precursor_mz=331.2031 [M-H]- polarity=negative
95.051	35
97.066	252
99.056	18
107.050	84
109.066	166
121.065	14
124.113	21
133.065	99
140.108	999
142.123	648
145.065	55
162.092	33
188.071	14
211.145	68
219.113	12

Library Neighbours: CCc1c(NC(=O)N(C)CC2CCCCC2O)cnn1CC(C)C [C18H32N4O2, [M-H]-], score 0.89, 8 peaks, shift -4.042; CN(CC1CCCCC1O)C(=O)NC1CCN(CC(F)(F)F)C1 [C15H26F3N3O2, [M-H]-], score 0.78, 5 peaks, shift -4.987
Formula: C19H28N2O3
Fragments: 142.123 C8H16NO-; 140.108 C8H14NO-; 133.065 C9H9O-; 109.066 C7H9O-; 97.066 C6H9O-
Smiles: Cc1cccc2c1OCC(NC(=O)N(C)CC1CCCCC1O)C2
Instrument: Bruker timsTOF Pro 2
Collision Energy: 40 eV
Ccs: 188.4
